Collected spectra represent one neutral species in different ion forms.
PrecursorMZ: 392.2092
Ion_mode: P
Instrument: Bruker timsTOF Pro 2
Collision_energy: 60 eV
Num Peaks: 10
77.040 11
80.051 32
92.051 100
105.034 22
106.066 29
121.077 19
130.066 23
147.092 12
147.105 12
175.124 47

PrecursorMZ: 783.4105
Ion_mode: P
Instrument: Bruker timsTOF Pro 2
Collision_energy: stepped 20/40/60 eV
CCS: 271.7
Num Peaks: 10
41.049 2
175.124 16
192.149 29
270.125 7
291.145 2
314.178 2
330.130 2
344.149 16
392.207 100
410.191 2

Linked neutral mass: 391.2019 from 392.2092 as [M+H]+; 391.2016 from 783.4105 as [2M+H]+
1. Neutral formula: C22H25N5O2
2. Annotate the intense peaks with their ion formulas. from the [2M+H]+ precursor, 392.207 C22H26N5O2+; 344.149 C20H18N5O+; 270.125 C15H16N3O2+; 192.149 C11H18N3+; 175.124 C11H15N2+
3. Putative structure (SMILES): Cc1noc(-c2ccccc2)c1NC(=O)NC1CCN(Cc2ccncc2)CC1
